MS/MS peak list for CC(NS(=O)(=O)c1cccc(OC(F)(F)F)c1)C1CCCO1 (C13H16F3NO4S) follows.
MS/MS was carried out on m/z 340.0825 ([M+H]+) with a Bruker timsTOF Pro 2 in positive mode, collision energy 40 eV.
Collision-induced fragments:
                  m/z    relative abundance            assignment
              69.0704                    38                 C5H9+
              70.0653                    48                C4H8N+
              79.0547                   117                 C6H7+
              81.0701                   320                 C6H9+
              95.0290                   159
              99.0807                   999               C6H11O+
             161.0211                   455              C7H4F3O+
             189.0278                   217
             208.9886                    64            C7H4F3O2S+
             224.9829                   116            C7H4F3O3S+
CCS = 167.4
